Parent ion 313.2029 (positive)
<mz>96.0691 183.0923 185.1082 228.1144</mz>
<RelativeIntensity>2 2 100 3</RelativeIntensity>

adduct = [M+H]+
candidate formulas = C15H25FN4O2 (-1.7 ppm), C18H24N4O (+2.0 ppm), C16H29N2O2P (-3.3 ppm), C10H28N6O3S (+4.0 ppm), C15H28N4OS (-8.8 ppm); 20 CHNOPSFCl formulas within 10 ppm
formula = C18H24N4O
smiles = CN(C(=O)NC(Cc1nccn1C)c1ccccc1)C1CCC1
name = 3-cyclobutyl-3-methyl-1-[2-(1-methyl-1H-imidazol-2-yl)-1-phenylethyl]urea
instrument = Bruker timsTOF Pro 2
collision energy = 40 eV
ccs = 179.3
